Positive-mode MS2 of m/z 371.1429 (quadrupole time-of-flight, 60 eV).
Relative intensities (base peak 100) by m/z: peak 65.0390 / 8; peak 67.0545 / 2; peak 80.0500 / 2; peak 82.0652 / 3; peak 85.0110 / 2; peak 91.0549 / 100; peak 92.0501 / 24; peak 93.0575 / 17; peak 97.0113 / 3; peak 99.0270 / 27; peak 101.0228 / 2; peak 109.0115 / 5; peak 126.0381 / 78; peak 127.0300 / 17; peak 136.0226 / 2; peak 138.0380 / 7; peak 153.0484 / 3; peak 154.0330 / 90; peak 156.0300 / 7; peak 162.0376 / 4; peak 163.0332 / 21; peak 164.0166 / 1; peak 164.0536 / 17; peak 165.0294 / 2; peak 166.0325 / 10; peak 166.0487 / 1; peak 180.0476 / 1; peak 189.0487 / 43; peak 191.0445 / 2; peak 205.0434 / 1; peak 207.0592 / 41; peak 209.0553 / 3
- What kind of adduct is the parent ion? [M+H]+
- Composition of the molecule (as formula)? C20H22N2O3S
- Inferred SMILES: C(C)(OC(=O)C(CC)c1ccccc1)c1nc2sc(C)c(C)c2c(=O)[nH]1
